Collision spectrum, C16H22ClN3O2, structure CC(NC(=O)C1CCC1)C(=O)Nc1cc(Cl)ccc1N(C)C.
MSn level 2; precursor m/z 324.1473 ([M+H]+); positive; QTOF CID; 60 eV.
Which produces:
83.0500, 0.14 (C5H7O+)
114.0108, 0.06
126.0116, 0.03 (C6H5ClN+)
131.0603, 0.03 (C8H7N2+)
141.0224, 0.74
153.0215, 0.04 (C7H6ClN2+)
155.0377, 0.08 (C7H8ClN2+)
156.0457, 1.00
167.0369, 0.27 (C8H8ClN2+)
171.0695, 0.06 (C8H12ClN2+)
195.0326, 0.08 (C9H8ClN2O+)
207.0700, 0.06 (C11H12ClN2+)
